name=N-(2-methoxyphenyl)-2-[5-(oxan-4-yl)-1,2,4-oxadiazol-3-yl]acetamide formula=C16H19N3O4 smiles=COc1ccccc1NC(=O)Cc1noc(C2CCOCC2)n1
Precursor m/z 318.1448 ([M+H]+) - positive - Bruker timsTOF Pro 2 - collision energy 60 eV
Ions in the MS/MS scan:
77.040 10 C6H5+
80.051 11 C5H6N+
83.050 8 C5H7O+
92.050 7 C6H6N+
94.066 2 C6H8N+
108.045 4 C6H6NO+
109.053 100 C6H7NO+
120.044 3 C7H6NO+
124.077 13 C7H10NO+
Collision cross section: 178.6
